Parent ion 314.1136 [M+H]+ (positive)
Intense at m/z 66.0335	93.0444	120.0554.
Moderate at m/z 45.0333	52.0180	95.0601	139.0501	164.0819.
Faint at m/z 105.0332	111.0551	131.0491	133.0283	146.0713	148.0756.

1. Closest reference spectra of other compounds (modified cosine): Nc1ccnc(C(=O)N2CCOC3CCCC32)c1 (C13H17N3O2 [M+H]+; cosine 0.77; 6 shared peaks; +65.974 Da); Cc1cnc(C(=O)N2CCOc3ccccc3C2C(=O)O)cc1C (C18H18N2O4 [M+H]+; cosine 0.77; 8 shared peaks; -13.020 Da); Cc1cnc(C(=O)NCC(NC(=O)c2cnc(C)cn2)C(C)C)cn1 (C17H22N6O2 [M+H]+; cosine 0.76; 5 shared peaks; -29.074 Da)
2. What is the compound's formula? C16H15N3O4
3. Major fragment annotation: 164.0819 C8H10N3O+; 148.0756 C9H10NO+; 133.0283 C8H5O2+; 120.0554 C6H6N3+; 95.0601 C5H7N2+; 93.0444 C5H5N2+; 52.0180 C3H2N+; 45.0333 C2H5O+
4. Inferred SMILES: n1cnc(C(=O)N2CCOc3ccccc3C2C(=O)O)cc1C
5. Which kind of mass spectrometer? Orbitrap ID-X
6. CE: NCE 60
